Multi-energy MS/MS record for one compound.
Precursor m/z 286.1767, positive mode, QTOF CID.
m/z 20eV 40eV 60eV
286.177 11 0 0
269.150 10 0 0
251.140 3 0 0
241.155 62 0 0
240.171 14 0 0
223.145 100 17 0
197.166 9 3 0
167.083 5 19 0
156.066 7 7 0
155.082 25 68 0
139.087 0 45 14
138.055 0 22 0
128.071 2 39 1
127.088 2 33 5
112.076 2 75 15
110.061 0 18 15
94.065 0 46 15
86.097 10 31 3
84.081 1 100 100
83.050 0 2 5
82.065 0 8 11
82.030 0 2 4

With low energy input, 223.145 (C12H19N2O2+) is the prominent product ion; with high energy input, 84.081 (C5H10N+) is.
Q: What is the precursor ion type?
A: [M+H]+
Q: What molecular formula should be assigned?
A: C13H23N3O4
Q: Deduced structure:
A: C(C(C)C)C(NC(=O)C1CCCN(C(N)=O)C1)C(=O)O
Q: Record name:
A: (2S)-2-[(1-carbamoylpiperidin-3-yl)formamido]-4-methylpentanoic acid
